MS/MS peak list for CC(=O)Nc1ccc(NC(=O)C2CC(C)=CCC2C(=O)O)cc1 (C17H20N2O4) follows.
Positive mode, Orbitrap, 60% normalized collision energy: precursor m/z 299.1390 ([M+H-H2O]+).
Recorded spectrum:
mz	rel_int %	Ion
67.0540	17	C5H7+
93.0695	15	C7H9+
95.0852	32	C7H11+
107.0600	100	C6H7N2+
121.0646	19	C8H9O+
146.0596	11	C9H8NO+
205.0763	11
206.0795	26
